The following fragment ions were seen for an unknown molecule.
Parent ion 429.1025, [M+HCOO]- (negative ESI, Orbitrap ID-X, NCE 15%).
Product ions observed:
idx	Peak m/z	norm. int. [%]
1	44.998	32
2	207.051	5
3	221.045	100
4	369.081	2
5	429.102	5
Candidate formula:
C17H20O10
Exam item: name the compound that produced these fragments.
6,7-dimethoxy-8-[(2S,3R,4S,5S,6R)-3,4,5-trihydroxy-6-(hydroxymethyl)oxan-2-yl]oxychromen-2-one
Connectivity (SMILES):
COc1cc2ccc(=O)oc2c(OC2OC(CO)C(O)C(O)C2O)c1OC
